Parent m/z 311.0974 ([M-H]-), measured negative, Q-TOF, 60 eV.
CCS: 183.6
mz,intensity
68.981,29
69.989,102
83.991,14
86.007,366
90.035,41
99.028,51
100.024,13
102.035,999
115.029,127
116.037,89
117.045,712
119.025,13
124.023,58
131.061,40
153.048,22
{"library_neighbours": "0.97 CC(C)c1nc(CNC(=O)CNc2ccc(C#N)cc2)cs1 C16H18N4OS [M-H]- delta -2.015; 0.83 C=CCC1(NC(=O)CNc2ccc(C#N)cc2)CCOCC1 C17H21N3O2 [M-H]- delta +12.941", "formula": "C16H16N4OS", "fragments": "117.045 C7H5N2-, 116.037 C7H4N2-, 115.029 C7H3N2-, 102.035 C7H4N-, 86.007 C3H4NS-", "smiles": "N#Cc1ccc(NCC(=O)NCc2csc(C3CC3)n2)cc1"}
